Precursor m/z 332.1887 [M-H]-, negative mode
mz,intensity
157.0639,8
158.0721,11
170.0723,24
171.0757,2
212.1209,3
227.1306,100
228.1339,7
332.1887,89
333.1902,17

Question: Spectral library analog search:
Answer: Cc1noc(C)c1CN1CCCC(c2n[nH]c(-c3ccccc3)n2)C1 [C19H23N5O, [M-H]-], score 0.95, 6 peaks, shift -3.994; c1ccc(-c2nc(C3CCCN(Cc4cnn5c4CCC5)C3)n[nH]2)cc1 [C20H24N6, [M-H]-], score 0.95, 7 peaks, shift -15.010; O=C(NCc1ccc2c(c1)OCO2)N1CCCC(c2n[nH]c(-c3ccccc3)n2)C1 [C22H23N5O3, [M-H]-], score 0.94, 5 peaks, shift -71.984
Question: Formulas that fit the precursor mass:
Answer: C17H24FN5O (-1.5 ppm), C20H23N5 (+1.9 ppm), C19H28ClN3 (-3.6 ppm), C14H25F2N5O2 (-5.0 ppm); 22 CHNOPSFCl formulas within 10 ppm
Question: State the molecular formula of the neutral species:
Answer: C20H23N5
Question: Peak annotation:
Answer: 227.1306 C13H15N4-; 212.1209 C13H14N3-; 170.0723 C10H8N3-; 158.0721 C9H8N3-; 157.0639 C9H7N3-
Question: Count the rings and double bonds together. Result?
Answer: 12
Question: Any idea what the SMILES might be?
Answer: c1ccc(-c2nc(C3CCCN(CCc4cccnc4)C3)n[nH]2)cc1
Question: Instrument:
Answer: Bruker timsTOF Pro 2
Question: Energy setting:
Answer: 20/40/60 eV combined
Question: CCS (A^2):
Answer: 183.5
